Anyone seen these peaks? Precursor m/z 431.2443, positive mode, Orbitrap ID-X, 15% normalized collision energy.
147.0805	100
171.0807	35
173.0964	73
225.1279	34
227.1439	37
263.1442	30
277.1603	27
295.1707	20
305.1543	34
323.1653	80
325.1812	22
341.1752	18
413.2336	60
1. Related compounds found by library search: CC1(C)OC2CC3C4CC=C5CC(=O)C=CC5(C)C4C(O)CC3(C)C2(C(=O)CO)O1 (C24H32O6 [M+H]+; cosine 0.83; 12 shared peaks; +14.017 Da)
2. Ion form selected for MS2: [M+H]+
3. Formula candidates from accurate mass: C25H34O6 (+3.5 ppm), C13H35ClN10O2S (+3.8 ppm), C21H38F4S2 (+4.5 ppm); 53 CHNOPSFCl formulas within 5 ppm
4. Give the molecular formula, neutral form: C25H34O6
5. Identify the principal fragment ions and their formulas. 413.2336 C25H33O5+; 323.1653 C21H23O3+; 305.1543 C21H21O2+; 227.1439 C16H19O+; 225.1279 C16H17O+; 173.0964 C12H13O+; 171.0807 C12H11O+; 147.0805 C10H11O+
6. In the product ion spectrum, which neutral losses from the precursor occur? H2O (water) to 413.2336
7. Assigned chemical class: Steroids and steroid derivatives / Hydroxysteroids
8. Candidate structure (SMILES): CCCC1OC2CC3C4CCC5=CC(=O)C=CC5(C)C4C(O)CC3(C)C2(C(=O)CO)O1
9. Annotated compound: budesonide
